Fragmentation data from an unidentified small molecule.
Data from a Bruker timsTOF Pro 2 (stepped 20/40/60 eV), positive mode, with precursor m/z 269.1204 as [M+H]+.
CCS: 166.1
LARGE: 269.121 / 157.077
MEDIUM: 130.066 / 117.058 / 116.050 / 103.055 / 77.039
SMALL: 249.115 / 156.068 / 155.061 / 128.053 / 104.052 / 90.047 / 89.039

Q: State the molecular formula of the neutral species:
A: C15H13FN4
Q: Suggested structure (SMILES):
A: Fc1cnccc1NCc1ccn(-c2ccccc2)n1
